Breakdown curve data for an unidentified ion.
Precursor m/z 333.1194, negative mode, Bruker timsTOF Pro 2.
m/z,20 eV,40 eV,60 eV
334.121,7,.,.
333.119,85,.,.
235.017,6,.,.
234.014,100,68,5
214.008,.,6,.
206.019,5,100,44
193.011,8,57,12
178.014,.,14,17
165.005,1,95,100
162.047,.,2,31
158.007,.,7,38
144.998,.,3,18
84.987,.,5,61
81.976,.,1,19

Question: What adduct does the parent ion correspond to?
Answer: [M-H]-
Question: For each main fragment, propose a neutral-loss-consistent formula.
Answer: 234.014 C10H5FN3OS-, 206.019 C9H5FN3S-, 162.047 C8H5FN3-, 84.987 C2HN2S-, 81.976 C3NS-
Question: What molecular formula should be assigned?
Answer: C16H19FN4OS
Question: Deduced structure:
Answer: O=C(CSc1nnc(-c2ccccc2F)[nH]1)N1CCCCCC1
